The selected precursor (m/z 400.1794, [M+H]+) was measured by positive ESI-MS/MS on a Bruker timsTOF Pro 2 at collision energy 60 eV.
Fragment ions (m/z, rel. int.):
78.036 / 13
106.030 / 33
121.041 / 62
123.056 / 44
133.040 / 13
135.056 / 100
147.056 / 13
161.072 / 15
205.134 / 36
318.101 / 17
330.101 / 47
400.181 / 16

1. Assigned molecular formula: C22H26ClN3O2
2. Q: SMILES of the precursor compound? O=C(c1ccc(N2CCCCCC2)nc1)N1CCOC(c2ccc(Cl)cc2)C1
3. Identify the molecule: 1-{5-[2-(4-chlorophenyl)morpholine-4-carbonyl]pyridin-2-yl}azepane
